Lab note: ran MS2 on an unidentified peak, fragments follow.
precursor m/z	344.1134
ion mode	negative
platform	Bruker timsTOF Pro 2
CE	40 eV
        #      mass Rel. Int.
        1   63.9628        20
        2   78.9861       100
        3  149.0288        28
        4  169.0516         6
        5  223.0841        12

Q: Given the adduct [M-H]-, what is the neutral mass? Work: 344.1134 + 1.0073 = 345.1207 Da.
Taking C16H21F2NO3S from the 68 candidates at 10 ppm (-1.0 ppm error, RDBE 6).
Major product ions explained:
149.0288 C5H9O3S-, loss of C11H11F2N
78.9861 CH3O2S-, loss of C15H17F2NO
63.9628 O2S-, loss of C16H20F2NO
Assign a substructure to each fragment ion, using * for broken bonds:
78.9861 *S(C)(=O)=O
Correct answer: CS(=O)(=O)CCC(=O)NC(c1ccc(F)cc1F)C1CCCC1 with formula C16H21F2NO3S
